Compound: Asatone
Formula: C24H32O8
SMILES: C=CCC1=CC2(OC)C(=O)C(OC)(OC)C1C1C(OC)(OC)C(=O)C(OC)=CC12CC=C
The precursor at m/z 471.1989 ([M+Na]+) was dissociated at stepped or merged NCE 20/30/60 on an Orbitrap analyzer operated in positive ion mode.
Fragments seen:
strong (>30%): 176.044 [C8H9NaO3+] 216.076 [C11H13NaO3+] 217.083 [C11H14NaO3+] 247.094 [C12H16NaO4+]
medium (5-30%): 215.068 [C11H12NaO3+] 471.199 [C24H32NaO8+]
weak (<5%): 408.155 [C22H25NaO6+]
